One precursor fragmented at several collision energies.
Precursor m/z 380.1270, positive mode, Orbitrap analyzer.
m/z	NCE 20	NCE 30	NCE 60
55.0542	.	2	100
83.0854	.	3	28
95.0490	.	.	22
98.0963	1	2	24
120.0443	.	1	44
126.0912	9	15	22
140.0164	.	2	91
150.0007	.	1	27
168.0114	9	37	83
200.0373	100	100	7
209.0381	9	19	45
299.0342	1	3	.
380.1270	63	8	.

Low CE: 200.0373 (C8H10NO3S+) most intense. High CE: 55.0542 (C4H7+) most intense.
How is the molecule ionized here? [M+H]+. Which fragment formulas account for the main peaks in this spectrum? 209.0381 C9H9N2O2S+, 200.0373 C8H10NO3S+, 168.0114 C7H6NO2S+, 150.0007 C7H4NOS+, 140.0164 C6H6NOS+, 126.0912 C7H12NO+, 120.0443 C7H6NO+, 98.0963 C6H12N+. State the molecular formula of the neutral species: C17H21N3O5S. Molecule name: METHYL [3-(1-AZEPANYLCARBONYL)-4,4-DIOXIDO-1H-4,1,2-BENZOTHIADIAZIN-1-YL]ACETATE. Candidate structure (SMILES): COC(=O)CN1N=C(C(=O)N2CCCCCC2)S(=O)(=O)c2ccccc21.
